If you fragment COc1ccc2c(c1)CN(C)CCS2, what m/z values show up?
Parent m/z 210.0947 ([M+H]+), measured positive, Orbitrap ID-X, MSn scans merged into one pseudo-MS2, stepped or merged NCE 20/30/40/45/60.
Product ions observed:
m/z & relative abundance & Annotation \\
44.979 & 45 & CHS+ \\
51.023 & 5 & C4H3+ \\
57.057 & 5 & C3H7N+ \\
58.065 & 22 & C3H8N+ \\
65.039 & 15 & C5H5+ \\
88.021 & 26 & C3H6NS+ \\
94.041 & 11 & C6H6O+ \\
95.049 & 9 &  \\
107.049 & 24 & C7H7O+ \\
109.011 & 12 & C6H5S+ \\
109.065 & 31 & C7H9O+ \\
137.006 & 47 & C7H5OS+ \\
138.013 & 48 & C7H6OS+ \\
153.037 & 100 & C8H9OS+ \\
179.053 & 11 & C10H11OS+ \\
210.095 & 99 & C11H16NOS+ \\
